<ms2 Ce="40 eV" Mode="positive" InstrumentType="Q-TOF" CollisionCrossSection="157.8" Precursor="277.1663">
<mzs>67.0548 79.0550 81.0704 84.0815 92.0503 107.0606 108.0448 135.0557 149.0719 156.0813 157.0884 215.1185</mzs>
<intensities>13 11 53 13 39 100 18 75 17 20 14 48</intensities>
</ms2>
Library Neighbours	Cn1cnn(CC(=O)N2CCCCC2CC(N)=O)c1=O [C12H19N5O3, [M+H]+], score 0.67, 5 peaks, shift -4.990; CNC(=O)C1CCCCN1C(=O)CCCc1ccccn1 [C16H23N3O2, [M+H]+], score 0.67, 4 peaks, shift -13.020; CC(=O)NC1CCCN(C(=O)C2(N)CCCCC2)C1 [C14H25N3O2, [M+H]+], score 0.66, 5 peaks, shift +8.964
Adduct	[M+H]+
Formula	C14H20N4O2
Fragments	215.1185 C13H15N2O+; 135.0557 C7H7N2O+; 107.0606 C6H7N2+; 92.0503 C6H6N+; 81.0704 C6H9+
Smiles	NC(=O)c1ccc(CNC(=O)CC2CCC(N)C2)cn1
